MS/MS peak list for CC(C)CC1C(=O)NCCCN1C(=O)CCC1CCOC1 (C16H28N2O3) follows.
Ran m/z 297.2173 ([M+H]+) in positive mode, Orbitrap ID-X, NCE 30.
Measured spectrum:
strong at m/z 269.223 [C15H29N2O2+],184.133 [C10H18NO2+],143.154 [C8H19N2+].
medium at m/z 171.149 [C9H19N2O+],156.102 [C8H14NO2+],100.112 [C6H14N+],83.049 [C5H7O+],44.049 [C2H6N+].
